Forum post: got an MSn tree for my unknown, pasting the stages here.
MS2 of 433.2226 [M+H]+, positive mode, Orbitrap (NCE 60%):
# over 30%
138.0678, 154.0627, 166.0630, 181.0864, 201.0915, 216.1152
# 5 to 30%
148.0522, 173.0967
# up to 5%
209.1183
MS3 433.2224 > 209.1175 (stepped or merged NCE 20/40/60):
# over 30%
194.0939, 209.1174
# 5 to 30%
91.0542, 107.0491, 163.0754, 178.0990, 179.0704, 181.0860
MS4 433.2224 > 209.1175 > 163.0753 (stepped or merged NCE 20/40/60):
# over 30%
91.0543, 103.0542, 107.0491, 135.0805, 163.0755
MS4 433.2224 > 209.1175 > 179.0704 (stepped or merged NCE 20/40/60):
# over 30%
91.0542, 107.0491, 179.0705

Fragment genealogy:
C24H33O7+ -(C12H16O4)-> C12H17O3+ -(C2H6O)-> C10H11O2+
C24H33O7+ -(C12H16O4)-> C12H17O3+ -(C2H6)-> C10H11O3+
Q: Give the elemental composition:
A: C24H32O7
Q: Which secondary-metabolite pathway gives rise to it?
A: Shikimates and Phenylpropanoids; Lignans; Furanoid lignans
Q: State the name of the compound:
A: (2R,3R,4R,5R)-3,4-dimethyl-2,5-bis(3,4,5-trimethoxyphenyl)oxolane
Q: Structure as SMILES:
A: COc1cc(C2OC(c3cc(OC)c(OC)c(OC)c3)C(C)C2C)cc(OC)c1OC
